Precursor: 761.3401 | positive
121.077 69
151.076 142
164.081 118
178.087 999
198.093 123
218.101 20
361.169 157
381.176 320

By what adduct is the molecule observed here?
[2M+H]+
Anyone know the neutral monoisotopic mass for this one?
380.1660
Proposed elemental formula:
C18H22F2N4O3
Best-matching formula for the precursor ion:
C36H45F4N8O6+
Putative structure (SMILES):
CCOc1cccc(CNC(=O)NC2CCc3[nH]ncc3C2)c1OC(F)F
Which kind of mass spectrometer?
Bruker timsTOF Pro 2
Which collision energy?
40 eV
CCS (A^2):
268.8
